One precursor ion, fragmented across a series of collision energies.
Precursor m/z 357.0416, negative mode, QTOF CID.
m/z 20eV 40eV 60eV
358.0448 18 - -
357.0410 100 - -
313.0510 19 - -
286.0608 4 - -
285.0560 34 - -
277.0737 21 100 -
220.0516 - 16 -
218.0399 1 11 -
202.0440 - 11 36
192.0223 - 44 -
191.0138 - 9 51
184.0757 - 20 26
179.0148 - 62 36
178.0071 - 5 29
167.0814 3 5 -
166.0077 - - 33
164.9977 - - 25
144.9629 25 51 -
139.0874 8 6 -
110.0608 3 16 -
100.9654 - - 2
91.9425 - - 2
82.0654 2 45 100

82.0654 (C5H8N-) becomes the base peak at high energy, while 357.0410 (C15H15Cl2N2O4-) holds that role at low energy.
Q: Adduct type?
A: [M-H]-
Q: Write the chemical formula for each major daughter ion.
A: 313.0510 C14H15Cl2N2O2-; 285.0560 C13H15Cl2N2O-; 277.0737 C14H14ClN2O2-; 220.0516 C12H11ClNO-; 192.0223 C10H7ClNO-; 178.0071 C9H5ClNO-; 166.0077 C8H5ClNO-; 144.9629 C6H3Cl2-
Q: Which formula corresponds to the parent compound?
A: C15H16Cl2N2O4
Q: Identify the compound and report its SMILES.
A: CNC(=O)C1CCC(C(=O)O)N(C(=O)c2cc(Cl)ccc2Cl)C1
Q: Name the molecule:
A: (2S,5S)-1-(2,5-dichlorobenzoyl)-5-(methylcarbamoyl)piperidine-2-carboxylic acid
